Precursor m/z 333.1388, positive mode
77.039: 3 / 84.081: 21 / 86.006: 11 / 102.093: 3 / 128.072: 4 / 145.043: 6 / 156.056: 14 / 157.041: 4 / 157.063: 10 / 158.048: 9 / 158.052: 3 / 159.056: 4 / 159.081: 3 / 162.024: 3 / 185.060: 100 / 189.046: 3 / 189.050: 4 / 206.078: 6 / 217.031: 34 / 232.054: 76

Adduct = [M+H]+
Formula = C16H20N4O2S
Fragments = 206.078 C10H12N3S+; 189.050 C10H9N2S+; 156.056 C9H6N3+; 128.072 C6H10NO2+; 102.093 C5H12NO+; 84.081 C5H10N+
Diagnostic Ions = 84.081 = tetrahydropyridinium (piperidine type); 77.039 = phenyl
Smiles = c1nn(-c2ccccc2)c(NC(=O)N2CCC(O)CC2)c1SC
Name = 4-hydroxy-N-[4-(methylsulfanyl)-1-phenyl-1H-pyrazol-5-yl]piperidine-1-carboxamide
Instrument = Bruker timsTOF Pro 2
Collision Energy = 40 eV
Ccs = 176.8
